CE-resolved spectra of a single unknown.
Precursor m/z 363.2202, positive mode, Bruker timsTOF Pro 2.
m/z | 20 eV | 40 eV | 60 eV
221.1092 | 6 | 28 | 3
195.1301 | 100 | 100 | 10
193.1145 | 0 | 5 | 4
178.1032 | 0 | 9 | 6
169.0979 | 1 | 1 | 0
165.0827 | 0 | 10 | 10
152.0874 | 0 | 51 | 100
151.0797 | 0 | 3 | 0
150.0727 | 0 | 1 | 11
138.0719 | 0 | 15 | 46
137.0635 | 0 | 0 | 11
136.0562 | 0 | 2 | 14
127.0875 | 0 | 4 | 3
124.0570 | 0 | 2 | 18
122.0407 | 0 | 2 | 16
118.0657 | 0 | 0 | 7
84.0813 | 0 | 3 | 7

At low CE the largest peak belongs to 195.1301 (C11H16FN2+); by high CE, 152.0874 (C9H11FN+) is largest.
1. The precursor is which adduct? [M+H]+
2. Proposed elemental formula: C19H27FN4O2
3. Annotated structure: CC(=O)N1CCC(NC(=O)N2CCN(c3ccccc3F)CC2C)CC1
